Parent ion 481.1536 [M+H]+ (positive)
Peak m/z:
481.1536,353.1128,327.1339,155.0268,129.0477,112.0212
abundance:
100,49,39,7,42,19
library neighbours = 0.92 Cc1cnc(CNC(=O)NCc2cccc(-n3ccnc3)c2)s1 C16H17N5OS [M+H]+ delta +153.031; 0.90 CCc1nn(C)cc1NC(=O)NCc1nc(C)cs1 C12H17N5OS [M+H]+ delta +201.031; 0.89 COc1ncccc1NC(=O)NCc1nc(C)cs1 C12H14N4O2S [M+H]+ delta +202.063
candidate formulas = C12H24F4N10O2S2 (+0.4 ppm), C24H24N4O5S (-0.9 ppm), C16H26ClFN8O4S (-1.5 ppm), C29H30Cl2S (+3.7 ppm), C25H26ClN4O2P (-3.9 ppm); 180 CHNOPSFCl formulas within 5 ppm
formula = C24H24N4O5S
class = Ethers
smiles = COc1cc(Oc2ccnc3cc(OC)c(OC)cc23)ccc1NC(=O)NC(C)c1nccs1
instrument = Orbitrap ID-X
collision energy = 20% (normalized)
